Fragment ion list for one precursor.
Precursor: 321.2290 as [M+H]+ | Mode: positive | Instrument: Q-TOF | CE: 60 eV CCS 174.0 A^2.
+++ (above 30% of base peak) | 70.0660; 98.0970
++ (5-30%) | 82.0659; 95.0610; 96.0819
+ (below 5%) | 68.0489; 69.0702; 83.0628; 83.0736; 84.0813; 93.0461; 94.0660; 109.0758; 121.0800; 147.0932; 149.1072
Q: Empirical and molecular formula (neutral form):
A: C17H28N4O2
Q: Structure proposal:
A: CN1CCC(OCC(=O)N2CCCC(c3cnn(C)c3)C2)CC1
